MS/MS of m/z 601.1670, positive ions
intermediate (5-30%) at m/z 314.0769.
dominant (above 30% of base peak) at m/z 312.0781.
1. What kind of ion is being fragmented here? [2M+Na]+
2. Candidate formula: C14H15N3O2S
3. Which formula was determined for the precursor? C28H30N6NaO4S2+
4. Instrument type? Bruker timsTOF Pro 2
5. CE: 20/40/60 eV combined
6. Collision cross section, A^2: 235.1
